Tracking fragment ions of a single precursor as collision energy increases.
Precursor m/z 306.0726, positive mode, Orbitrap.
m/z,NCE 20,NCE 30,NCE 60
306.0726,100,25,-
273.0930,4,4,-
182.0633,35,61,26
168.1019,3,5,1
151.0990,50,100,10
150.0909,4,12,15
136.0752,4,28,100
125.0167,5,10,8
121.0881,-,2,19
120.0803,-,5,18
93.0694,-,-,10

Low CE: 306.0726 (C14H16N3OS2+) most intense. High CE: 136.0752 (C8H10NO+) most intense.
adduct	[M+H]+
fragments	182.0633 C9H12NOS+; 151.0990 C9H13NO+; 150.0909 C9H12NO+; 136.0752 C8H10NO+; 125.0167 C5H5N2S+; 121.0881 C8H11N+; 120.0803 C8H10N+
formula	C14H15N3OS2
smiles	c1cc2[nH]c(SCc3ncc(C)c(OC)c3C)nc2s1
